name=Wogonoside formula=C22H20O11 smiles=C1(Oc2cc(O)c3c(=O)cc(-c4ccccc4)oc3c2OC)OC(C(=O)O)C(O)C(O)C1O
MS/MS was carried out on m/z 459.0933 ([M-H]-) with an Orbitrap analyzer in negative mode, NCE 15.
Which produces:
59.0135|3 "C2H3O2-"
85.0291|6 "C4H5O2-"
95.0137|3 "C5H3O2-"
103.0032|6 "C3H3O4-"
113.0240|58 "C5H5O3-"
175.0243|36 "C6H7O6-"
283.0602|100 "C16H11O5-"
459.0924|12 "C22H19O11-"
